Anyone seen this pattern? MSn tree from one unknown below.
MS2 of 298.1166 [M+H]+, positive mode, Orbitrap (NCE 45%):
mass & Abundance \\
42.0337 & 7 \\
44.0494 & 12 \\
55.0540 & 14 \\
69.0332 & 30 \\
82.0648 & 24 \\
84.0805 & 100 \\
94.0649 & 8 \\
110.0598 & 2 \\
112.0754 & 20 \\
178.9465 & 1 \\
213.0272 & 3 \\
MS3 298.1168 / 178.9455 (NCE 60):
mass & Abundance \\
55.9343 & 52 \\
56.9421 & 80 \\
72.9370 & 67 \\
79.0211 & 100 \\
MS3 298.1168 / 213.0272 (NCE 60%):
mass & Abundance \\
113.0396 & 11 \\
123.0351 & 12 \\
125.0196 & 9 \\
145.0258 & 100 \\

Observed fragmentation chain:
C14H15F3N3O+, minus C5H11N gives C9H4F3N2O+
Molecular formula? C14H14F3N3O
Canonical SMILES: CN1CCC(c2nc(-c3cccc(C(F)(F)F)c3)no2)C1
